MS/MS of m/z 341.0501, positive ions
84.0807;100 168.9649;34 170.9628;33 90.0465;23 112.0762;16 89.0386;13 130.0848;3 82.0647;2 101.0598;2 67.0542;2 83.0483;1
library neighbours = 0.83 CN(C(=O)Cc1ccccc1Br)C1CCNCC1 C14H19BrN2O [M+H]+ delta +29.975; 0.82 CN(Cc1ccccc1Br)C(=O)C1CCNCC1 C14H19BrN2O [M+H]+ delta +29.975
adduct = [M+H]+
formula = C14H17BrN2O3
fragments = 168.9649 C7H6Br+; 90.0465 C7H6+; 84.0807 C5H10N+
smiles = O=C(O)C1CCCN(C(=O)NCc2ccccc2Br)C1
instrument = Bruker timsTOF Pro 2
collision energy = 60 eV
ccs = 164.6
